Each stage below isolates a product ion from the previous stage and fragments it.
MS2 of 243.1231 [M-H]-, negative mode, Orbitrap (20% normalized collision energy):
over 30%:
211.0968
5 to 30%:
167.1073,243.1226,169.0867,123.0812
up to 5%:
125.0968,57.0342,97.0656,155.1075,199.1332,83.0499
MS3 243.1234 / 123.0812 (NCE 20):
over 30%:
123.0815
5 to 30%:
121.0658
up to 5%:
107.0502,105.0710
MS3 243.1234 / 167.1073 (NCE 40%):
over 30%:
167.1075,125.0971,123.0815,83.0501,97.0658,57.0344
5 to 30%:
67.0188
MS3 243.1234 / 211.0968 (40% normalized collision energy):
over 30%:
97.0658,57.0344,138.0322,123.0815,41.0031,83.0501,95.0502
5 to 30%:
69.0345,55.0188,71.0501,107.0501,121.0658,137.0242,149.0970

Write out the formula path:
C12H19O5-, minus C4H8O4 gives C8H11O-
C12H19O5-, minus C2H4O3 gives C10H15O2-
C12H19O5-, minus CH4O gives C11H15O4-
Question: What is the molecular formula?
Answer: C12H20O5
Question: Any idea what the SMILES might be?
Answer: C=C(C(=O)O)C(CCCCC(C)O)C(=O)OC
Question: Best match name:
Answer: 8-hydroxy-3-methoxycarbonyl-2-methylidenenonanoic acid
